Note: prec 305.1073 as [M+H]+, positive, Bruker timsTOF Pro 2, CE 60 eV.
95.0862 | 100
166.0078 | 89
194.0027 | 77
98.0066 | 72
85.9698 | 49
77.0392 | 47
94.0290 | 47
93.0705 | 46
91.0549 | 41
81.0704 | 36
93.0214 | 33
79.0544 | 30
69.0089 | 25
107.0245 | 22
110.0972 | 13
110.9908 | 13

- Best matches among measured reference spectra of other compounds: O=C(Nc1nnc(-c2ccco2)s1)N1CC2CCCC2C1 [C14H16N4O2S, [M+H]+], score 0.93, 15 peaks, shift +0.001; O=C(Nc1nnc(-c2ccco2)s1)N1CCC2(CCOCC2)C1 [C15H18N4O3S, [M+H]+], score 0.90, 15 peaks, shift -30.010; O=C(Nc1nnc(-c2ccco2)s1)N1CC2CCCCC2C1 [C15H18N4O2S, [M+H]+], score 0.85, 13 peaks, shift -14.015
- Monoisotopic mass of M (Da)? 304.0994
- Identify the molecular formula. C14H16N4O2S
- Product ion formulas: 194.0027 C7H4N3O2S+, 166.0078 C6H4N3OS+, 95.0862 C7H11+, 94.0290 C5H4NO+, 77.0392 C6H5+
- Loss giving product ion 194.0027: C7H13N
- Inferred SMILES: O=C(Nc1nnc(-c2ccco2)s1)N1CCC2(CCC2)C1
